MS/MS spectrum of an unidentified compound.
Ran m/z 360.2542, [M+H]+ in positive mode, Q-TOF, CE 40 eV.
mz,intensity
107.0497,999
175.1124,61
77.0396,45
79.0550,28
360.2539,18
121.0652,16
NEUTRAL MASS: 359.2460
PRECURSOR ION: C22H34NO3+
FRAGMENTS: 175.1124 C12H15O+, 107.0497 C7H7O+, 77.0396 C6H5+
DIAGNOSTIC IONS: 77.0396 = phenyl
FORMULA: C22H33NO3
RDBE: 7
GROUPS: alcohol, tertiary amine, benzene ring, pyrrolidine
SMILES: CC1(O)CCOCC1C1CCCN1Cc1ccccc1OC1CCCC1
